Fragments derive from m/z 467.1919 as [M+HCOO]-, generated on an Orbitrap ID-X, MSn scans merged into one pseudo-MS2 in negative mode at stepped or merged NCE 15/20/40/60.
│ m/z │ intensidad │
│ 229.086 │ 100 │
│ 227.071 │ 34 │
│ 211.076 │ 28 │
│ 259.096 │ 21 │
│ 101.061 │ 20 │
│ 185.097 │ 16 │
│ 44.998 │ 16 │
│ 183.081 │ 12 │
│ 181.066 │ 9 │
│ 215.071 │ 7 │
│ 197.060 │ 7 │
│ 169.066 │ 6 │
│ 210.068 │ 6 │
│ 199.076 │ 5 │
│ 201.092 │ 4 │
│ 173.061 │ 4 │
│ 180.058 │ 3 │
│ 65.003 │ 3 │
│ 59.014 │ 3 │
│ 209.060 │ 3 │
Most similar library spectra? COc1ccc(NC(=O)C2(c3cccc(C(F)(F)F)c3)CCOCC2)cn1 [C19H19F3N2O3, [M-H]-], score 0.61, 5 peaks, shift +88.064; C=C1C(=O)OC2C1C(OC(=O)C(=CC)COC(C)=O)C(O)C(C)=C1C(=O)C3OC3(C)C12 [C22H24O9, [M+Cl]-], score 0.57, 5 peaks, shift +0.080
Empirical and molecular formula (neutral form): C22H30O8
Label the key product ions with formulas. 259.096 C15H15O4-; 229.086 C14H13O3-; 101.061 C5H9O2-; 65.003 C4HO-; 44.998 CHO2-
Compound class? Prenol lipids / Terpene lactones
Connectivity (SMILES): C(O)C1=CC2OC(=O)C(=C)C2C(OC(=O)C(C)CC)C(OC(C)=O)C(CO)=CCC1
Natural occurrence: Acanthospermum hispidum
